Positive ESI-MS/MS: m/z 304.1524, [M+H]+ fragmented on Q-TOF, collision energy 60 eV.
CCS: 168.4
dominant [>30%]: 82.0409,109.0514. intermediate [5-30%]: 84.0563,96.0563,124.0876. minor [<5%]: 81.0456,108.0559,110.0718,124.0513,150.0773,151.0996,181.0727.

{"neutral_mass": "303.1444", "formula": "C13H17N7O2", "fragments": "124.0876 C6H10N3+; 96.0563 C4H6N3+; 84.0563 C3H6N3+; 82.0409 C3H4N3+", "groups": "imidazole, pyrimidine", "smiles": "CCCn1ncnc1Cn1cnc2c1c(=O)n(C)c(=O)n2C"}
